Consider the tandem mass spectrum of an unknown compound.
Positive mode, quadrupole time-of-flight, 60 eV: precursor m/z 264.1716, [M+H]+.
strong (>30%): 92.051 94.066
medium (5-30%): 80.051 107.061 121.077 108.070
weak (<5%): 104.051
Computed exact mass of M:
263.1634
Major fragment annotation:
121.077 C7H9N2+; 107.061 C6H7N2+; 94.066 C6H8N+; 92.051 C6H6N+; 80.051 C5H6N+
If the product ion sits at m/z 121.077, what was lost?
C7H13NO2
Give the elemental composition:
C14H21N3O2
Total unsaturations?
6
Which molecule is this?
3-[(1R,2S)-2-(methoxymethyl)cyclobutyl]-1-methyl-1-[(pyridin-3-yl)methyl]urea
Candidate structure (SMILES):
COCC1CCC1NC(=O)N(C)Cc1cccnc1
